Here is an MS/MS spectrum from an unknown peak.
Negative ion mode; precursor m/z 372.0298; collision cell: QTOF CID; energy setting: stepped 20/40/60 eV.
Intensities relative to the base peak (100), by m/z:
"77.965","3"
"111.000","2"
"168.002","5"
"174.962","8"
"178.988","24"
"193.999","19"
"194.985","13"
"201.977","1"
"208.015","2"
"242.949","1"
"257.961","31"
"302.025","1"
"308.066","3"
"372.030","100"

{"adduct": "[M-H]-", "formula": "C13H15ClF3NO4S", "smiles": "CC1OCCC1(O)CNS(=O)(=O)c1ccc(Cl)cc1C(F)(F)F"}
